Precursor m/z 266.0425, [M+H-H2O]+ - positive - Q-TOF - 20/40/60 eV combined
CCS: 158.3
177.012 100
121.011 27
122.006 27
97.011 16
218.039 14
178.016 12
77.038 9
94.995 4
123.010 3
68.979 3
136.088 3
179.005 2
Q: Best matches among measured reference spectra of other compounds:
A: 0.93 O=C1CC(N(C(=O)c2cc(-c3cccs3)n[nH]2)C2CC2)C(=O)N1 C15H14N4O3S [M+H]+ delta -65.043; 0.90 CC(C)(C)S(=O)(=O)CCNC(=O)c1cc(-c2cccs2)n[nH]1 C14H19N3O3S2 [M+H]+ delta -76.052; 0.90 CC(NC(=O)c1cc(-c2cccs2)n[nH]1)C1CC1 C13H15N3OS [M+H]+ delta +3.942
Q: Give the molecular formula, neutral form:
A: C11H13N3O2S2
Q: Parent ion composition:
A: C11H12N3OS2+
Q: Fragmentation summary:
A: 218.039 C10H8N3OS+; 177.012 C8H5N2OS+
Q: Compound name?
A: N-(2-methanesulfinylethyl)-3-(thiophen-2-yl)-1H-pyrazole-5-carboxamide
Q: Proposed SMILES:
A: CS(=O)CCNC(=O)c1cc(-c2cccs2)n[nH]1
